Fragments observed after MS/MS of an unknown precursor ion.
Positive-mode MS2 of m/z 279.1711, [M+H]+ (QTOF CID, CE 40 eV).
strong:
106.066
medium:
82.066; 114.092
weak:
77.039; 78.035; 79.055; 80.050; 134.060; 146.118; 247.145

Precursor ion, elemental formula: C15H23N2O3+. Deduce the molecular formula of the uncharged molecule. C15H22N2O3. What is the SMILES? COCC1CC(OC)CN1C(=O)CCc1ccncc1. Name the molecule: 1-[(2S,4R)-4-methoxy-2-(methoxymethyl)pyrrolidin-1-yl]-3-(pyridin-4-yl)propan-1-one.
